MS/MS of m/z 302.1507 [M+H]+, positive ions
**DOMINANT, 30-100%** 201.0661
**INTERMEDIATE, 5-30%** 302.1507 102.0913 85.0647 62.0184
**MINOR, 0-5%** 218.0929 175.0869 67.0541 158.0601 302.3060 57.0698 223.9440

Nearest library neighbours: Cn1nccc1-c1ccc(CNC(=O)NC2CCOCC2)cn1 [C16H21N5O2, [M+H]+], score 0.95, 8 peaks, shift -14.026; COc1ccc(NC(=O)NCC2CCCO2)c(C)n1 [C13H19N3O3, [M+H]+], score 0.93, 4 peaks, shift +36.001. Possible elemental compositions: C10H25Cl2N5O (-0.6 ppm), C13H20FN3O4 (-1.2 ppm), C16H19N3O3 (+2.6 ppm); 14 CHNOPSFCl formulas within 5 ppm. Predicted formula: C16H19N3O3. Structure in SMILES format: O=C(NCc1cncc(-c2ccoc2)c1)NC1CCOCC1. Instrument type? Orbitrap ID-X. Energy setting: NCE 30%.
